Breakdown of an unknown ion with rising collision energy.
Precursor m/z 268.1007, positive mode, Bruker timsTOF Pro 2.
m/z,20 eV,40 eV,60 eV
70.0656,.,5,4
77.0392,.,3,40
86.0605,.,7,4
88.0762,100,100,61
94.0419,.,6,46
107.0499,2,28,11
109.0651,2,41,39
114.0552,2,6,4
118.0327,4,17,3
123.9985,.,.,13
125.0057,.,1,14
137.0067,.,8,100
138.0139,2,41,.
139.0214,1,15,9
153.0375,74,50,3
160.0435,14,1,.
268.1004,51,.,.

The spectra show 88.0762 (C4H10NO+) as the strongest signal at low energy, with 137.0067 (C7H5OS+) taking its place at high energy.
Q: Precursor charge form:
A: [M+H]+
Q: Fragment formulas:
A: 160.0435 C6H10NO2S+, 153.0375 C8H9OS+, 139.0214 C7H7OS+, 138.0139 C7H6OS+, 137.0067 C7H5OS+, 125.0057 C6H5OS+, 123.9985 C6H4OS+, 118.0327 C4H8NOS+
Q: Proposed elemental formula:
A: C13H17NO3S
Q: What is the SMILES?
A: COc1ccc(SCC(=O)N2CCOCC2)cc1
